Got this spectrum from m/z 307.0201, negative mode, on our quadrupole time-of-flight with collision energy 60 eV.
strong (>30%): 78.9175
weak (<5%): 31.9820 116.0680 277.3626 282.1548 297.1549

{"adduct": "[M-H]-", "formula": "C12H13BrN4O", "fragments": "78.9175 Br-", "smiles": "CCc1ccc(Br)cc1C(=O)NCc1c[nH]nn1"}
